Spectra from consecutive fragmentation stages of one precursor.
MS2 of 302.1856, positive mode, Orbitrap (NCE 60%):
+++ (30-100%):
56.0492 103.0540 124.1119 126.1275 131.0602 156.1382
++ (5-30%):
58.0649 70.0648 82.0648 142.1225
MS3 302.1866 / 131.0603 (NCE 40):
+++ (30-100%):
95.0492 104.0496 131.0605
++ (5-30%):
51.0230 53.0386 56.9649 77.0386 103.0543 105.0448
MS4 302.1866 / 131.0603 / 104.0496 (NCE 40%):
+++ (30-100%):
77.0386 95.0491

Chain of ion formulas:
C17H24N3O2+, minus C9H17NO2 gives C8H7N2+, minus CHN gives C7H6N+
{"adduct": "[M+H]+", "formula": "C17H23N3O2", "smiles": "CCC1(CO)CCN(C(=O)Cn2cc3ccccc3n2)CC1"}
